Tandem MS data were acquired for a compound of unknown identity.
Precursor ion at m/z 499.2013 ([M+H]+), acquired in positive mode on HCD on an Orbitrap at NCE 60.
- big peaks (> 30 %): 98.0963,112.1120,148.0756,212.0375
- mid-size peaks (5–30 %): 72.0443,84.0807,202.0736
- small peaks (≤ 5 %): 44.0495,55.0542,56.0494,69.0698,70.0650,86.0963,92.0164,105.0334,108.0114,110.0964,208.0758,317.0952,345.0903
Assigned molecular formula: C25H30N4O5S
Annotated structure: CN(C)S(=O)(=O)c1ccc(C(O)=C2C(=O)C(=O)N(CCN3CCCCC3)C2c2cccnc2)cc1
